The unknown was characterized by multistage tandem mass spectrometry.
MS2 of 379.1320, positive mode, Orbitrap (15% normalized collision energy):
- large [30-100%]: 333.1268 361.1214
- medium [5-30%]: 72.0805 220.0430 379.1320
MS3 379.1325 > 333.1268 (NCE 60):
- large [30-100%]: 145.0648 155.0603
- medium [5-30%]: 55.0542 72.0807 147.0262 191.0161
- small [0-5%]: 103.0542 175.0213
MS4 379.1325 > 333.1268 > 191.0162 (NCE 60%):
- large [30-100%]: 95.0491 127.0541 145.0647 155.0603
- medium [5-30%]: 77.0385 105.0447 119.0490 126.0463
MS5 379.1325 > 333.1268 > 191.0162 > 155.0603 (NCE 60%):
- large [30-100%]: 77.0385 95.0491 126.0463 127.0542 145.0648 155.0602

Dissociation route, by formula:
C18H23N2O5S+ -(CH2O2)-> C17H21N2O3S+ -(C7H14N2O)-> C10H7O2S+
1. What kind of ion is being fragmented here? [M+H]+
2. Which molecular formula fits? C18H22N2O5S
3. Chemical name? 2,2-dimethyl-3-[3-(naphthalene-2-sulfonamido)propanamido]propanoic acid
4. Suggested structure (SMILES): C(NC(=O)CCNS(=O)(=O)c1ccc2ccccc2c1)C(C)(C)C(=O)O
